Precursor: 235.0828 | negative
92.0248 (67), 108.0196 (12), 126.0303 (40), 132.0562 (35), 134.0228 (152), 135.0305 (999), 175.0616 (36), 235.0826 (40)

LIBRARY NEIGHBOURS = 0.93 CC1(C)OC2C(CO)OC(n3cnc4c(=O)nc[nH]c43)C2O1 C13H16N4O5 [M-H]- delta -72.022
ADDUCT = [M-H]-
NEUTRAL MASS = 236.0909
CANDIDATE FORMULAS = C5H12F4N4O2 (+1.9 ppm), C9H16O7 (+2.0 ppm), C8H14F2N4S (-2.7 ppm), C10H12N4O3 (-3.7 ppm), C10H15ClF2N2 (+3.8 ppm); 6 CHNOPSFCl formulas within 5 ppm
FORMULA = C10H12N4O3
RDBE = 7
SMILES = c1(=O)nc[nH]c2c1ncn2C1CCC(CO)O1
NAME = didanosine
INSTRUMENT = Orbitrap ID-X
COLLISION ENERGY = NCE 45
